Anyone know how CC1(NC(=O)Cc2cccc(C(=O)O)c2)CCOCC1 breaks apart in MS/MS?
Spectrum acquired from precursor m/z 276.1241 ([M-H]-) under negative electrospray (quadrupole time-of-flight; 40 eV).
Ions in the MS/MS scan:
5-30%: [116.0491 [C8H6N-]]
30-100%: [91.0550 [C7H7-]	135.0447 [C8H7O2-]	232.1365 [C14H18NO2-]]
